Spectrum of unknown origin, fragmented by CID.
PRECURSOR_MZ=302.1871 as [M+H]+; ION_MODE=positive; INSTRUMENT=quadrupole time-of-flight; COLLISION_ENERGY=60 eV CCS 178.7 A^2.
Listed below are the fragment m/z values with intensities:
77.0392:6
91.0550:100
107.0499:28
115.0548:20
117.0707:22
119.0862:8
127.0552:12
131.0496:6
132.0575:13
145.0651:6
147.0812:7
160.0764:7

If [M+H]+ is correct, the neutral compound is 302.1871 - 1.0073 = 301.1798 Da.
Candidate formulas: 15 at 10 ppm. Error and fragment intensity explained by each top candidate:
C14H24FN3O3 -1.1 ppm, 66%
C17H23N3O2 +2.6 ppm, 100%
C12H24ClN7 +5.5 ppm, 77%
C10H20FN9O +7.8 ppm, 78%
C12H21F2N7 -9.4 ppm, 66%
Selected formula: C17H23N3O2 (error +2.6 ppm, RDBE 8).
Annotated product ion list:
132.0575 C7H6N3+, loss of C10H18O2
117.0707 C9H9+, loss of C8H15N3O2
115.0548 C9H7+, loss of C8H17N3O2
107.0499 C7H7O+, loss of C10H17N3O
91.0550 C7H7+, loss of C10H17N3O2; benzyl/tropylium
Fragment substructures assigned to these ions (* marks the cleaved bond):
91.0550 *Cc1ccccc1*
Confirmed: CC(C)(C)c1noc(CNC2CCc3ccccc3OC2)n1 (C17H23N3O2).
